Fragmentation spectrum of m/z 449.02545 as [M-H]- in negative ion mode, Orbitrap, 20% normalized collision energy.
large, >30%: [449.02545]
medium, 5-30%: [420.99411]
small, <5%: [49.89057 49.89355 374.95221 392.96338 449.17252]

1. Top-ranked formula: C19H20BrN2O4P
2. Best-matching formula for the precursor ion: C19H19BrN2O4P-
3. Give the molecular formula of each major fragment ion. 420.99411 C17H15BrN2O4P-
4. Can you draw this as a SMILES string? O(CC)P(=O)(Cc1ccc(C(=O)Nc2ccc(Br)cc2C#N)cc1)OCC
5. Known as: Ibrolipim
